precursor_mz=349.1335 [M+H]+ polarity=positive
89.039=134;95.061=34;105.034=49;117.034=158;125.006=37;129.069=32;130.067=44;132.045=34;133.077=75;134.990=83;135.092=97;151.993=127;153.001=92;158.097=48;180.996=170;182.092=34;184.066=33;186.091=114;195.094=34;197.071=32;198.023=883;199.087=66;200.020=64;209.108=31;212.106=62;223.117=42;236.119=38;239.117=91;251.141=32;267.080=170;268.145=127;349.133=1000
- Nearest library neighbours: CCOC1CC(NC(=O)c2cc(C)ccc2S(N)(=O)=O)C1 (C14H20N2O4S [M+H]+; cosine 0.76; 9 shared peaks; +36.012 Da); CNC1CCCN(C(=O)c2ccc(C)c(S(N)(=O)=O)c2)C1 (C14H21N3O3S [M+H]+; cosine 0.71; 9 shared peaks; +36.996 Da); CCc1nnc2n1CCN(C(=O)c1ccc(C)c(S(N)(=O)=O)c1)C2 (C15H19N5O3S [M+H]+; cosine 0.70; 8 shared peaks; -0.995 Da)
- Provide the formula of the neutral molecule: C16H20N4O3S
- Inferred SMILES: Cc1ccc(C(=O)N2CCCC2c2cnn(C)c2)cc1S(N)(=O)=O
- Which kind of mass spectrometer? Bruker timsTOF Pro 2
- CE: 20/40/60 eV combined
- CCS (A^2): 173.9
